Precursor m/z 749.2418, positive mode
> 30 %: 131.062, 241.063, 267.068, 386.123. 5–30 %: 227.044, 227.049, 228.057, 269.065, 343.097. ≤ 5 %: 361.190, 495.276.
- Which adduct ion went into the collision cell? [2M+Na]+
- Neutral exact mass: 363.1266
- Elemental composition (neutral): C18H17N7S
- In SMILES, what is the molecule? Cc1ccccc1-c1nnc(SCc2nnnn2-c2ccccc2)n1C
- Which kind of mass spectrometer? Bruker timsTOF Pro 2
- CE: 60 eV
- Collision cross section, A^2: 269.2
